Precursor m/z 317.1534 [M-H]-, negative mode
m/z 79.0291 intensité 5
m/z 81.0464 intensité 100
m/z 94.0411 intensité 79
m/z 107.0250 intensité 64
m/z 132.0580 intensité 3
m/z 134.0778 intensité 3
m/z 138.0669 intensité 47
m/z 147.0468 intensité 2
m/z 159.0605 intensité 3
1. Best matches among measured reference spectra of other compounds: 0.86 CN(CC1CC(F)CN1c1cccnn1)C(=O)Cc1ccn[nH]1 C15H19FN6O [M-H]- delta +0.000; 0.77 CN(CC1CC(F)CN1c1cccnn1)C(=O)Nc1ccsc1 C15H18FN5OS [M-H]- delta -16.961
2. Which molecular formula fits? C15H19FN6O
3. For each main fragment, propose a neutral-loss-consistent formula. 107.0250 C5H3N2O-; 94.0411 C4H4N3-; 81.0464 C4H5N2-
4. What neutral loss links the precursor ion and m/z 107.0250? C10H15FN4
5. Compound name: N-{[(2S,4S)-4-fluoro-1-(pyrimidin-4-yl)pyrrolidin-2-yl]methyl}-N-methyl-2-(1H-pyrazol-5-yl)acetamide
6. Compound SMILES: CN(CC1CC(F)CN1c1ccncn1)C(=O)Cc1ccn[nH]1
7. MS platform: Bruker timsTOF Pro 2
8. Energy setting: 40 eV
9. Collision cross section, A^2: 180.0
